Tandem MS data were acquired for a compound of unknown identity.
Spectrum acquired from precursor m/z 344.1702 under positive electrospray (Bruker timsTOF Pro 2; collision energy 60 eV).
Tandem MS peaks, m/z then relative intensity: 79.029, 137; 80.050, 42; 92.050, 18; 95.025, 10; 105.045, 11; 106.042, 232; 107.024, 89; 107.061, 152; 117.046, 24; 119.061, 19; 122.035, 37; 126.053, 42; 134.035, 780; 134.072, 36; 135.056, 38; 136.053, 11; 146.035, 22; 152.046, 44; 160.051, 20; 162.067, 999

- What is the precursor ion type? [M+H]+
- Precursor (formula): C15H21F3N5O+
- Determine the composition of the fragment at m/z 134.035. C6H4N3O+
- The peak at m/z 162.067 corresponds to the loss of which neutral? C7H13F3N2
- Best-fit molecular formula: C15H20F3N5O
- Substructure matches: tertiary amine, urea, piperazine, pyrimidine, trifluoromethyl
- Identify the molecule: N-(2-cyclopropylpyrimidin-5-yl)-3-methyl-4-(2,2,2-trifluoroethyl)piperazine-1-carboxamide
- Tentative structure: CC1CN(C(=O)Nc2cnc(C3CC3)nc2)CCN1CC(F)(F)F
